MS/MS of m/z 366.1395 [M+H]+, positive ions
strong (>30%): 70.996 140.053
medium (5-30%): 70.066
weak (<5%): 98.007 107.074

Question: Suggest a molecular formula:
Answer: C19H19N5OS
Question: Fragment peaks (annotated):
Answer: 140.053 C7H10NS+, 98.007 C4H4NS+
Question: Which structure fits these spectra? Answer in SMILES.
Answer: Cc1ccccc1-n1ncc2c(=O)n(Cc3csc(C(C)C)n3)cnc21
Question: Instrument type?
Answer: Bruker timsTOF Pro 2
Question: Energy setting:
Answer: 60 eV
Question: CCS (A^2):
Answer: 191.5
